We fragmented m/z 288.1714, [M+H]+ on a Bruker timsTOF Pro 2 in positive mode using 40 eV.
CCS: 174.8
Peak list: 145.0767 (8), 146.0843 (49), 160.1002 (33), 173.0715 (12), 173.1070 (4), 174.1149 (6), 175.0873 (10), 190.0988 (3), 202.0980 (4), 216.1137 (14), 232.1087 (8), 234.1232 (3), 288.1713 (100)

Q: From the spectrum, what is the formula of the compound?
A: C16H21N3O2
Q: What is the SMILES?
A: Cc1nc2ccc(C(=O)N3CCOCCC3C)cc2n1C
